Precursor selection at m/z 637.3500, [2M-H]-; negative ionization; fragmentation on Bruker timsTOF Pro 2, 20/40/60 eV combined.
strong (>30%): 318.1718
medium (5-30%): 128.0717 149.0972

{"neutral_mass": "319.1784", "formula": "C18H25NO4", "smiles": "CC(C)(C)c1ccccc1OCC(=O)N1CCC(C(=O)O)CC1"}
